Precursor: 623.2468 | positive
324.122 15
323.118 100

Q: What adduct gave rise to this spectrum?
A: [2M+Na]+
Q: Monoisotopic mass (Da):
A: 300.1285
Q: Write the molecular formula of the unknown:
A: C14H18F2N2O3
Q: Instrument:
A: Bruker timsTOF Pro 2
Q: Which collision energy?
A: 20 eV
Q: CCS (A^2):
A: 237.1
